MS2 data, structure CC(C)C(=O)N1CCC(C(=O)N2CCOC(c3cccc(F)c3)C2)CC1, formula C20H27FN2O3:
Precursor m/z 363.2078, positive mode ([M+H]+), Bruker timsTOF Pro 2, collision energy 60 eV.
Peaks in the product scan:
182.098: 17; 164.088: 5; 149.065: 3; 138.072: 6; 137.064: 5; 136.056: 4; 135.049: 3; 123.062: 2; 118.065: 5; 115.055: 3; 112.076: 100; 109.045: 5; 103.055: 3; 94.065: 32; 93.058: 3; 84.081: 90; 82.065: 6; 77.038: 5
